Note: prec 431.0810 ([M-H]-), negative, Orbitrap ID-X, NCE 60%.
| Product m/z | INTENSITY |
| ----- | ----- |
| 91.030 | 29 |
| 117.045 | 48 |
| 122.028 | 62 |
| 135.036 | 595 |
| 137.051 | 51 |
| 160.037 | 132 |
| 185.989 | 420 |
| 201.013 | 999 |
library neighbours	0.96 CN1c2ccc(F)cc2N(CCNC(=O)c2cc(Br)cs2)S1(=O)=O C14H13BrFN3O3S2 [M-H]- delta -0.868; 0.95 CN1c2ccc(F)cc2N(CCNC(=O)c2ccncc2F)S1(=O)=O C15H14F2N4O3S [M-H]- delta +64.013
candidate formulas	C16H17N8O3PS (+0.2 ppm), C17H16F4N4O3S (+0.8 ppm), C14H21Cl2F3N6S (+1.2 ppm), C20H21ClF3O3P (+3.2 ppm), C22H21FO4S2 (+4.0 ppm); 157 CHNOPSFCl formulas within 5 ppm
formula	C17H16F4N4O3S
smiles	CN1c2ccc(F)cc2N(CCNC(=O)Nc2ccccc2C(F)(F)F)S1(=O)=O
